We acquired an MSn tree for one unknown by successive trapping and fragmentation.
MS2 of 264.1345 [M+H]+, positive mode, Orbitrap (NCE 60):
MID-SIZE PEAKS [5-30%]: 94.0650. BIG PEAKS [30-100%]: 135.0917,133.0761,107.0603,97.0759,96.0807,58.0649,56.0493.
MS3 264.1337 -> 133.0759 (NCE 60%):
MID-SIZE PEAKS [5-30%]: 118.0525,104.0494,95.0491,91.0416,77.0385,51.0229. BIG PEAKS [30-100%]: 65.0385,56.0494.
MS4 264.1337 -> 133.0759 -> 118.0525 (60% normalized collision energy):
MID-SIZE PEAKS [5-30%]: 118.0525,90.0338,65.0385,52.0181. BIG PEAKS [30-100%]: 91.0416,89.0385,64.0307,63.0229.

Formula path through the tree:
C13H18N3O3+ -(C5H9NO3)-> C8H9N2+ -(CH3)-> C7H6N2+
formula	C13H17N3O3
smiles	Cc1c(C2C(C(=O)O)CC(=O)N2C2CC2)cnn1C
